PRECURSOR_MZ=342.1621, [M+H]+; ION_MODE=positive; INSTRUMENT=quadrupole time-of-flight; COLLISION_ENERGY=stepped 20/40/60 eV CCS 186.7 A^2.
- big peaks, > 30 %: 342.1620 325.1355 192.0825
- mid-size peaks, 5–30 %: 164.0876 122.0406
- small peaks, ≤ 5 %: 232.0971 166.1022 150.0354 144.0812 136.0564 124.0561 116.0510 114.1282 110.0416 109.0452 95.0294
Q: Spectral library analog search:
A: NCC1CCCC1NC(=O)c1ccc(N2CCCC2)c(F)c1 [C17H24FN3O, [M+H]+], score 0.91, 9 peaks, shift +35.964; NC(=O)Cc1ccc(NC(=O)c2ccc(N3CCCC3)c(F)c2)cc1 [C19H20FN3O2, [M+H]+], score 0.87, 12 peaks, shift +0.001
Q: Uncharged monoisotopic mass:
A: 341.1540
Q: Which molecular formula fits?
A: C19H20FN3O2
Q: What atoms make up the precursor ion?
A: C19H21FN3O2+
Q: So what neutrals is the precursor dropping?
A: H3N (ammonia) to 325.1355
Q: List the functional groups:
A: amide; aniline nitrogen; benzene ring; pyrrolidine; aryl fluoride
Q: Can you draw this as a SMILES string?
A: Cc1c(NC(=O)c2ccc(N3CCCC3)c(F)c2)cccc1C(N)=O
